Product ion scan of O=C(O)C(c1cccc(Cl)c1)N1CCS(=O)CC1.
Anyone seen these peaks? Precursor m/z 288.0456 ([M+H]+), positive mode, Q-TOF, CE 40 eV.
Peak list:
120.0479 999 C4H10NOS+
141.0106 856 C7H6ClO+
113.0153 775 C6H6Cl+
77.0388 580 C6H5+
166.0417 220 C9H9ClN+
102.0382 162 C4H8NS+
77.0058 156 C2H5OS+
Collision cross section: 164.3
